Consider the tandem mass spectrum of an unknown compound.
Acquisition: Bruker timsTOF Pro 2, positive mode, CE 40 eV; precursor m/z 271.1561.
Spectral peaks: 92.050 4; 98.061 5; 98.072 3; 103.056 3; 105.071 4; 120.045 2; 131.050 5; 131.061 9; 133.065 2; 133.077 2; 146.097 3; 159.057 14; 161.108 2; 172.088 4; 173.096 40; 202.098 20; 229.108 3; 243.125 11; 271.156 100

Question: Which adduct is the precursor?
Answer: [M+H]+
Question: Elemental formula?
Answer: C15H18N4O
Question: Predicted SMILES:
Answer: Cc1nc(C)n(-c2ccc(C(=O)N3CCCC3)cc2)n1
